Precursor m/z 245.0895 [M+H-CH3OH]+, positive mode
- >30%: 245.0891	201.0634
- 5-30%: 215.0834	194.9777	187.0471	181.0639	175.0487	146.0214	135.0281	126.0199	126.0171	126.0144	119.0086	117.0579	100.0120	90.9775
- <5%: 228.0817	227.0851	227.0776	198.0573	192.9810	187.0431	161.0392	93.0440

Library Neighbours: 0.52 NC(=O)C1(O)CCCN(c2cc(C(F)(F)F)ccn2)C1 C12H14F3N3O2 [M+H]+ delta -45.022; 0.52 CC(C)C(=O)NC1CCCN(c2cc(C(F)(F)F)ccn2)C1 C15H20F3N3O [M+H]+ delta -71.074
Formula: C12H15F3N2O2
Groups: alcohol; methoxy; pyridine; pyrrolidine; trifluoromethyl
Smiles: COC1CC(CO)N(c2cc(C(F)(F)F)ccn2)C1
Instrument: Bruker timsTOF Pro 2
Collision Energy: stepped 20/40/60 eV
Ccs: 147.9
